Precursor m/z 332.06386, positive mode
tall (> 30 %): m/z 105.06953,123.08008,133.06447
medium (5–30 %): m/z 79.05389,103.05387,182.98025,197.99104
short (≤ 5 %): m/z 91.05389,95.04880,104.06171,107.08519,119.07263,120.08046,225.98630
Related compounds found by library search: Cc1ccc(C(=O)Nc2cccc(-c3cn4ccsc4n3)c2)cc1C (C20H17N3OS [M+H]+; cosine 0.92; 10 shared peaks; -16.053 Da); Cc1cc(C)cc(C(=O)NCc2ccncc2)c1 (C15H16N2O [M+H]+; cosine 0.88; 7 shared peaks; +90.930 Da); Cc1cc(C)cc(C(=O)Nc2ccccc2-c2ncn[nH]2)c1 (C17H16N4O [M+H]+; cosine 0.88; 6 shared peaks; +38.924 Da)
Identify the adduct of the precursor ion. [M+H]+
Identify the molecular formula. C17H18BrNO
Any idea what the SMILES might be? Cc1cc(C)cc(C(=O)Nc2c(C)cc(Br)cc2C)c1
Annotated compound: N-(4-bromo-2,6-dimethylphenyl)-3,5-dimethylbenzamide
MS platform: Orbitrap ID-X
Which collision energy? NCE 60
